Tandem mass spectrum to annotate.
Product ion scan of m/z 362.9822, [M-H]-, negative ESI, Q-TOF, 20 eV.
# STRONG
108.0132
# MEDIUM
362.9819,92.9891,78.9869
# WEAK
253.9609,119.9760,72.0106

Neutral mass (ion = [M-H]-): 362.9822 + 1.0073 = 363.9895 Da.
Elemental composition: C12H14BrFN2O3S, +0.6 ppm, RDBE 6.
Annotated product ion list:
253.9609 C10H6BrFNO-, loss of C2H7NO2S
119.9760 C2H2NO3S-, loss of C10H11BrFN
108.0132 C2H6NO2S-, loss of C10H7BrFNO
92.9891 CH3NO2S-, loss of C11H10BrFNO
78.9869 CH3O2S-, loss of C11H10BrFN2O
Annotation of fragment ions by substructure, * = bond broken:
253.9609 *C(=O)NC1CC1c1ccc(Br)c(F)c1
108.0132 *CS(=O)(=O)NC
92.9891 *S(=O)(=O)NC
78.9869 *CS(*)(=O)=O
What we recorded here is N-[(1R,2S)-2-(4-bromo-3-fluorophenyl)cyclopropyl]-2-(methylsulfamoyl)acetamide, with formula C12H14BrFN2O3S and SMILES c1cc(Br)c(F)cc1C1CC1NC(=O)CS(=O)(=O)NC.
